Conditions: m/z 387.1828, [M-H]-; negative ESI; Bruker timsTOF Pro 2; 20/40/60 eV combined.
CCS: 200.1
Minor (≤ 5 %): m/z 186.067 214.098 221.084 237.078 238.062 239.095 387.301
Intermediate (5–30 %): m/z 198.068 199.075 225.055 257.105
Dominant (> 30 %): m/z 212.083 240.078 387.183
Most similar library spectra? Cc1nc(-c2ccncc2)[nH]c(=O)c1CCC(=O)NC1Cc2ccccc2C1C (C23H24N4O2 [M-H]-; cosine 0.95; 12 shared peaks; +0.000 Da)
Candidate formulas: C23H24N4O2 (+0.4 ppm), C15H34ClFN4S2 (+0.9 ppm), C18H25ClN8 (+2.6 ppm), C11H28N6O9 (-4.4 ppm), C17H26F2N4O4 (-5.5 ppm); 87 CHNOPSFCl formulas within 10 ppm
Elemental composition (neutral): C23H24N4O2
Elemental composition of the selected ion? C23H23N4O2-
Main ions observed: 240.078 C13H10N3O2-; 225.055 C12H7N3O2-; 212.083 C12H10N3O-
Which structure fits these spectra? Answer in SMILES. C(=O)(CCc1c(C)nc(-c2cccnc2)[nH]c1=O)NC1(C)Cc2ccccc2C1
